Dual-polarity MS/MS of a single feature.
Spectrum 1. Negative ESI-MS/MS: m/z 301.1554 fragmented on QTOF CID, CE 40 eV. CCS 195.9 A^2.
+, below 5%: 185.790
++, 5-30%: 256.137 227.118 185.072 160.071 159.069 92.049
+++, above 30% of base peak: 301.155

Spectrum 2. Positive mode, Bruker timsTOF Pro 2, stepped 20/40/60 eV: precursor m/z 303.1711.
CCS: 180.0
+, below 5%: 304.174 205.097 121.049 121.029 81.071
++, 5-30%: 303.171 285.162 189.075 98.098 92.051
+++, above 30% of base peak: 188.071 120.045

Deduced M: 302.1627 from 301.1554 as [M-H]-, 302.1638 from 303.1711 as [M+H]+.
1. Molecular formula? C17H22N2O3
2. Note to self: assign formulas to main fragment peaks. from the [M+H]+ precursor, 285.162 C17H21N2O2+, 188.071 C11H10NO2+, 120.045 C7H6NO+, 98.098 C6H12N+, 92.051 C6H6N+
3. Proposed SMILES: O=C(NC1CCCCC1O)c1ccc(NC(=O)C2CC2)cc1
